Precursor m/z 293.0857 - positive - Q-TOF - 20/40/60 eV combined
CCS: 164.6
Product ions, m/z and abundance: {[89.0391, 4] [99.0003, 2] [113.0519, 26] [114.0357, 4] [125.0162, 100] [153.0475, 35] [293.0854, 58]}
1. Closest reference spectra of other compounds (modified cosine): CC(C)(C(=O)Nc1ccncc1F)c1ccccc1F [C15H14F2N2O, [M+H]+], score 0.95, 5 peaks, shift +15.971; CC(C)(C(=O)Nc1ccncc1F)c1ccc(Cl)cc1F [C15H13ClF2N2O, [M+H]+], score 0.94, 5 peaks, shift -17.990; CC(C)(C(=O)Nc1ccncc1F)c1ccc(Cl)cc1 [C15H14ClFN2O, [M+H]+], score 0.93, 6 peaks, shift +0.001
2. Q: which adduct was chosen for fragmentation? [M+H]+
3. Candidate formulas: C15H14ClFN2O (+1.9 ppm), C9H15F3O7 (+4.9 ppm), C8H16F3N2O4P (-5.3 ppm); 46 CHNOPSFCl formulas within 10 ppm
4. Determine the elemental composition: C15H14ClFN2O
5. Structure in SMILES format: CC(C)(C(=O)Nc1ccncc1F)c1ccccc1Cl
